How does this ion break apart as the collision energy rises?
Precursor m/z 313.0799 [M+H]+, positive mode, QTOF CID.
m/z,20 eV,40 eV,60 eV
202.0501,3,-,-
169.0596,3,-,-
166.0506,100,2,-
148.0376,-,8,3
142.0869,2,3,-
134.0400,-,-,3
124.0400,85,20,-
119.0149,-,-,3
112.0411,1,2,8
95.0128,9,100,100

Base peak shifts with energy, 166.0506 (C8H8NO3+) first, then 95.0128 (C5H3O2+) at the top of the ramp.
Question: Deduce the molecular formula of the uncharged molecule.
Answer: C14H11F3N2O3
Question: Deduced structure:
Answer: O=C(CCNC(=O)c1ccco1)Nc1ccc(F)c(F)c1F
